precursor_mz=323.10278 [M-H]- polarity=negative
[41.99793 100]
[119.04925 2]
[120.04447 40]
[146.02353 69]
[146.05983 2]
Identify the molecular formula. C18H16N2O4
Which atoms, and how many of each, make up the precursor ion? C18H15N2O4-
Determine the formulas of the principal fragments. 146.02353 C8H4NO2-; 120.04447 C7H6NO-; 41.99793 CNO-
What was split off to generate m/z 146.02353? C10H11NO2
Hallmark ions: 41.99793 = cyanate
In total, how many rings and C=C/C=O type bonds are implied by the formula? 12
Functional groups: lactam, alcohol, benzene ring
Structure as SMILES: O=C1c2ccccc2C(O)N1CCN1C(=O)c2ccccc2C1O
Which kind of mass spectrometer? Orbitrap ID-X
Energy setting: NCE 60%
